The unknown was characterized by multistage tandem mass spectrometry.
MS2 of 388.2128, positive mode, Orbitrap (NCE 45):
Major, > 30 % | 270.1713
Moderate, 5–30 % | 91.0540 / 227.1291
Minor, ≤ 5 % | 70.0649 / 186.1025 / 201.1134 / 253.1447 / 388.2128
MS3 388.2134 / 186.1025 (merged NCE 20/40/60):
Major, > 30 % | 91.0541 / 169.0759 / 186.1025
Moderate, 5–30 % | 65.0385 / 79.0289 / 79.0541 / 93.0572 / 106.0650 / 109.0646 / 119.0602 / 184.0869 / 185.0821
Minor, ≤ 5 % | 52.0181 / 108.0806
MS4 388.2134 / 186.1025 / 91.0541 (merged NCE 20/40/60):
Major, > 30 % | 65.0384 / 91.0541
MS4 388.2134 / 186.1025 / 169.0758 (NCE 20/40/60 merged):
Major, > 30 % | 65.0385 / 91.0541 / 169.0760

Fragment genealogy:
C23H26N5O+, minus C12H14N2O gives C11H12N3+, minus C4H5N3 gives C7H7+
C23H26N5O+, minus C12H14N2O gives C11H12N3+, minus H3N gives C11H9N2+
1. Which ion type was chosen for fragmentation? [M+H]+
2. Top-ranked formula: C23H25N5O
3. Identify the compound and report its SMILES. Cc1ccc(Nc2ccc(N3CCN(C(=O)Cc4ccccc4)CC3)nn2)cc1
